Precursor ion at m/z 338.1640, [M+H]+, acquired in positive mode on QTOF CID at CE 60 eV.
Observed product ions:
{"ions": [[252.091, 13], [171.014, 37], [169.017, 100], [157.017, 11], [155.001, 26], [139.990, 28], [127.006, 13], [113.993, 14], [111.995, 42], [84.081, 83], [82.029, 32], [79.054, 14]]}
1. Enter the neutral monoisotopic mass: 337.1557
2. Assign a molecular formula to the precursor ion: C17H25ClN3O2+
3. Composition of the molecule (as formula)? C17H24ClN3O2
4. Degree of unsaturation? 7
5. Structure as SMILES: O=C(c1cnc(NCCC2CCCO2)c(Cl)c1)N1CCCCC1
